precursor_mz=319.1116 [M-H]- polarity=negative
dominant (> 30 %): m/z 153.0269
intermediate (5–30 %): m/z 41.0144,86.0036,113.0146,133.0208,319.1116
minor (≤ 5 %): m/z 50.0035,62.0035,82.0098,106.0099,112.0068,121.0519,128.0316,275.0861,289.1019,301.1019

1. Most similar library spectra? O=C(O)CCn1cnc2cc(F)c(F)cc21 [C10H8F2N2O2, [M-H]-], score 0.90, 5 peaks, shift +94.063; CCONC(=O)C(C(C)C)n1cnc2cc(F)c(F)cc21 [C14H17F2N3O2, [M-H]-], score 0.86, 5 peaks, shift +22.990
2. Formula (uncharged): C14H14F2N6O
3. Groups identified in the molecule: alcohol; aniline nitrogen; benzene ring; pyrazole; pyrimidine; aryl fluoride
4. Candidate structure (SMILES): Cn1ncc2c(NCCO)nc(Nc3ccc(F)c(F)c3)nc21
5. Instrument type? Orbitrap ID-X, MSn scans merged into one pseudo-MS2
6. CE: stepped or merged NCE 20/40/45/60
